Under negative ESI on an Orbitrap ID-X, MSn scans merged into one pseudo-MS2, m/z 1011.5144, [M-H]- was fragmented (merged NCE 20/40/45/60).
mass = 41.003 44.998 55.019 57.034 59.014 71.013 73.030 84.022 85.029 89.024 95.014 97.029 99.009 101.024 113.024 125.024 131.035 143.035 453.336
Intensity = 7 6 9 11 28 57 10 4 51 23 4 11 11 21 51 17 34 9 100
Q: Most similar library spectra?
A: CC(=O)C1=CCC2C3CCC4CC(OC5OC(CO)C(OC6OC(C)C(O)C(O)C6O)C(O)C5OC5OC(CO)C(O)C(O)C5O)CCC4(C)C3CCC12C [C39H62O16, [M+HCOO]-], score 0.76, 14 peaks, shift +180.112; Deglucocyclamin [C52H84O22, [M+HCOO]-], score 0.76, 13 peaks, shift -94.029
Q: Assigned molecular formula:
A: C51H80O20
Q: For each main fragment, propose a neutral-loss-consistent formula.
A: 453.336 C30H45O3-; 85.029 C4H5O2-; 71.013 C3H3O2-
Q: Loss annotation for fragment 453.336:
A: C21H34O17
Q: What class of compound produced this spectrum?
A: Prenol lipids / Terpene glycosides
Q: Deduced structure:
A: C=C1CCC2(C(=O)O)CCC3(C)C(=CCC4C5(C)CCC(OC6OC(COC7OCC(O)C(OC8OCC(O)C(O)C8O)C7O)C(OC7OCC(O)C(O)C7O)C(O)C6O)C(C)(C)C5CCC43C)C2C1C
